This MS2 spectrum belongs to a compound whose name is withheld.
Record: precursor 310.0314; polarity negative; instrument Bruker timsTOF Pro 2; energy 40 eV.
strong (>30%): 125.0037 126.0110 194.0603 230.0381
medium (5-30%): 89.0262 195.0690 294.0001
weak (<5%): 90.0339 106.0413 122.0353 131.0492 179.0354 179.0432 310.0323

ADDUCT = [M-H]-
NEUTRAL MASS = 311.0383
PRECURSOR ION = C14H13ClNO3S-
FRAGMENTS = 294.0001 C13H9ClNO3S-; 126.0110 C6H5ClN-
FORMULA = C14H14ClNO3S
RDBE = 8
GROUPS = methoxy; aniline nitrogen; sulfonamide; benzene ring; aryl chloride
SMILES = O=S(=O)(Nc1ccccc1Cl)c1cc(C)ccc1OC
NAME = N-(2-chlorophenyl)-2-methoxy-5-methylbenzene-1-sulfonamide
